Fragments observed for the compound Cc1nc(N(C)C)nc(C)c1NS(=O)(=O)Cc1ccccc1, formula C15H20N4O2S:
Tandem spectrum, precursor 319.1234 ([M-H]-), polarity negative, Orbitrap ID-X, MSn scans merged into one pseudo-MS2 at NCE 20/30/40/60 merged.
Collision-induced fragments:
strong (>30%): 63.9622 [O2S-] 155.0165 [C7H7O2S-] 164.1059 [C8H12N4-] 319.1229 [C15H19N4O2S-]
medium (5-30%): 166.0851 228.0678 [C8H12N4O2S-]
